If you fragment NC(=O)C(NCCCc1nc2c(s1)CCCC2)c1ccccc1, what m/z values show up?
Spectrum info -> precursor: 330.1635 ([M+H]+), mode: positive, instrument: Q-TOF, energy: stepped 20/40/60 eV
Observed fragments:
     mass   rel_int     label
=============================
  330.164        21 C18H24N3OS+
  285.142         4 C17H21N2S+
  182.081         6
  180.085       100 C10H14NS+
  152.053        23  C8H10NS+
  106.065         5    C7H8N+
   79.054         4     C6H7+
